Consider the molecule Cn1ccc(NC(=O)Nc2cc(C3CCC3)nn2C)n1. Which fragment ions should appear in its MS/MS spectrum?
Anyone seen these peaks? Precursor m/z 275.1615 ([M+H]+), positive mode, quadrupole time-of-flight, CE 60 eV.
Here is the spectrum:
INTENSE [above 30% of base peak]: 150.0669 [C7H8N3O+]. MODERATE [5-30%]: 81.0453 [C4H5N2+]	83.0244	95.0609 [C5H7N2+]	98.0718 [C4H8N3+]	124.0511 [C5H6N3O+]. FAINT [below 5%]: 80.0497	123.0562.
